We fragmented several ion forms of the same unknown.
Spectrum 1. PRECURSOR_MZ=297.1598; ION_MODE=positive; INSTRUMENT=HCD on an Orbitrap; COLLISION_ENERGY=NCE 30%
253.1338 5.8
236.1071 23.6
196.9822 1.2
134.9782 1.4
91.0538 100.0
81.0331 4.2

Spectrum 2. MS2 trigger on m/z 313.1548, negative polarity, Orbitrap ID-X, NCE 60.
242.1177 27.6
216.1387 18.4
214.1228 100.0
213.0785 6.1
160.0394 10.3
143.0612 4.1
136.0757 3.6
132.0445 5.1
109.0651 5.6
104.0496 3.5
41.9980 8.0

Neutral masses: 314.1631 from 297.1598 as [M+H-H2O]+, 314.1621 from 313.1548 as [M-H]-.
Which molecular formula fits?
C18H22N2O3
Can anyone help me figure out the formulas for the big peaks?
from the [M+H-H2O]+ precursor, 253.1338 C16H17N2O+; 236.1071 C16H14NO+; 91.0538 C7H7+; 81.0331 C5H5O+
Q: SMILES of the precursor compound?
N#CCCN(Cc1ccccc1)C(=O)C1CCCCC1C(=O)O
Substance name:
2-{[benzyl(2-cyanoethyl)amino]carbonyl}cyclohexanecarboxylic acid
